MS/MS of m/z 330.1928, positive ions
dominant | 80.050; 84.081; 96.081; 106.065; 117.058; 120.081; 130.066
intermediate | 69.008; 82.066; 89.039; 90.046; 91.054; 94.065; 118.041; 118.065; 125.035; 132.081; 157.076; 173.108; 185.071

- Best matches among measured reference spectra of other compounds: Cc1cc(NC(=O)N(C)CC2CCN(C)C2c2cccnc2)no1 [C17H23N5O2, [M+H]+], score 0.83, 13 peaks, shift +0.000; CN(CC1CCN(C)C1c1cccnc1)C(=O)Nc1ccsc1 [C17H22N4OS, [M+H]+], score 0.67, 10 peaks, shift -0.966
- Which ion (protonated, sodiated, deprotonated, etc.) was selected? [M+H]+
- Assigned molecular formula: C17H23N5O2
- What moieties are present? tertiary amine; urea; pyridine; pyrrolidine
- Canonical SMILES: Cc1conc1NC(=O)N(C)CC1CCN(C)C1c1cccnc1
- Instrument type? Bruker timsTOF Pro 2
- Collision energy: 60 eV
- CCS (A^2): 174.7
